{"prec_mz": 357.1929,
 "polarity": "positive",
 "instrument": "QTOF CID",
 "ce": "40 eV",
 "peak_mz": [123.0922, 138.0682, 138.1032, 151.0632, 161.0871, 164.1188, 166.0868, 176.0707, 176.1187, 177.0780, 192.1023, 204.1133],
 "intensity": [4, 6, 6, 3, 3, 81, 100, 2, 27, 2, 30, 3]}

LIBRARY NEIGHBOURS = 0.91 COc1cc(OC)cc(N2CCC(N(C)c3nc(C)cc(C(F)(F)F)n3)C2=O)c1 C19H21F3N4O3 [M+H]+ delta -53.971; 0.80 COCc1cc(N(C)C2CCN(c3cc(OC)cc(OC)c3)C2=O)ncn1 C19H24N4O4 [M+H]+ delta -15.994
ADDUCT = [M+H]+
FORMULA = C19H24N4O3
PRECURSOR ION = C19H25N4O3+
SMILES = COc1cc(OC)cc(N2CCC(N(C)c3nc(C)cc(C)n3)C2=O)c1
